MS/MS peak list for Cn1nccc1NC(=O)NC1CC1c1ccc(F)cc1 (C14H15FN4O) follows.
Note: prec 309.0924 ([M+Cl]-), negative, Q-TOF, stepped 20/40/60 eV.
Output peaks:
strong (>30%): 96.0566 273.1151
medium (5-30%): 81.0325 95.0314 148.0569 309.0939
weak (<5%): 81.0460 106.0404 150.0719 176.0480 176.0708
